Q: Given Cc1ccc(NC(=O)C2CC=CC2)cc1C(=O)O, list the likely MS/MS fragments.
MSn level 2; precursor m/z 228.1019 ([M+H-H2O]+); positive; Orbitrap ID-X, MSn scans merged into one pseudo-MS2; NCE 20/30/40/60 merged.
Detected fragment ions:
51.0230 44
63.0229 34
65.0386 69
67.0542 849
77.0386 59
79.0542 152
91.0543 35
93.0333 32
93.0572 65
95.0492 70
106.0650 284
107.0489 36
108.0806 85
115.0542 56
134.0599 82
144.0806 54
157.0886 34
172.1121 157
200.1070 544
228.1020 999
